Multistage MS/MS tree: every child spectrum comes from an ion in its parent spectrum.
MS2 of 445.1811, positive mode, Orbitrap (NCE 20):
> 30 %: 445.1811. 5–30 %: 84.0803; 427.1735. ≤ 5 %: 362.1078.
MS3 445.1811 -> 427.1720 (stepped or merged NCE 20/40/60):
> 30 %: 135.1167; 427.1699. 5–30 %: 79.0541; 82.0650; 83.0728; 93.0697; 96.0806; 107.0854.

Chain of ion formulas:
C25H31Cl2N2O+ -(H2O)-> C25H29Cl2N2+
ADDUCT	[M+H]+
FORMULA	C25H30Cl2N2O
SMILES	OC(c1cc(C23CC4CC(CC(C4)C2)C3)nc2c(Cl)cc(Cl)cc12)C1CCCCN1
